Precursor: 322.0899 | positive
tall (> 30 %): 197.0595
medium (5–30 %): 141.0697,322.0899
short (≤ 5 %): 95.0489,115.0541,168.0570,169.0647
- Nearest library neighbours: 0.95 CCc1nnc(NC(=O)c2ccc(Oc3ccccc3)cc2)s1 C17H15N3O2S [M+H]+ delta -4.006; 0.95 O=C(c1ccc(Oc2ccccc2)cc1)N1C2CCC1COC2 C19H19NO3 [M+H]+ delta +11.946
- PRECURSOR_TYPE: [M+H-H2O]+
- Elemental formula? C19H17NO3S
- Structure, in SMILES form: O=C(NCC(O)c1cccs1)c1ccccc1Oc1ccccc1
- MS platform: Orbitrap ID-X
- CE: merged NCE 15/20/60
